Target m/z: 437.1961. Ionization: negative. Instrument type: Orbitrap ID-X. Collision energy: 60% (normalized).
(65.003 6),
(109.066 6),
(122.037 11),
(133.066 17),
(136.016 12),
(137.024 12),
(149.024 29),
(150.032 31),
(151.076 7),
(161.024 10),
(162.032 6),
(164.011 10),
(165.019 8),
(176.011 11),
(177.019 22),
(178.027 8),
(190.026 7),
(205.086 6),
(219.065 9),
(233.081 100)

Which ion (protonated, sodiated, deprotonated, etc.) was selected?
[M-H]-
Formula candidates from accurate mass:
C15H23F5N10 (+1.5 ppm), C26H30O6 (-2.0 ppm), C15H32ClN8O3P (+2.3 ppm), C19H36ClFN4S2 (-4.6 ppm); 75 CHNOPSFCl formulas within 5 ppm
State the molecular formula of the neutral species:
C26H30O6
Annotate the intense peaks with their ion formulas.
233.081 C13H13O4-, 177.019 C9H5O4-, 150.032 C8H6O3-, 149.024 C8H5O3-, 137.024 C7H5O3-, 136.016 C7H4O3-, 133.066 C9H9O-, 122.037 C7H6O2-
Assign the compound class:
Isoflavonoids / O-methylated isoflavonoids
Which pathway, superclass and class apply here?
Shikimates and Phenylpropanoids; Isoflavonoids
Which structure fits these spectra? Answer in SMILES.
C=CC(C)(C)c1cc(C2COc3cc(O)c(CC=C(C)C)c(O)c3C2=O)c(OC)cc1O
Library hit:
Tomentosanol A
